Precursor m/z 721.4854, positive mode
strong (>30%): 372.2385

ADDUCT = [2M+Na]+
FORMULA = C18H31N5O2
PRECURSOR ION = C36H62N10NaO4+
INSTRUMENT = Bruker timsTOF Pro 2
COLLISION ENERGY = 40 eV
CCS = 265.8
